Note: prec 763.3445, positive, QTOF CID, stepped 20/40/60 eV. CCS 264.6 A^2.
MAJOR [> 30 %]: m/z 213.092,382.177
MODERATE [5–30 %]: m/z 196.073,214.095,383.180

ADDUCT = [2M+H]+
FORMULA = C21H23N3O4
FRAGMENTS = 382.177 C21H24N3O4+, 213.092 C14H13O2+, 196.073 C8H10N3O3+
RDBE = 12
SMILES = CC(C)c1cccc(-c2ccc(C(=O)N3CCCC4(C3)NC(=O)NC4=O)o2)c1
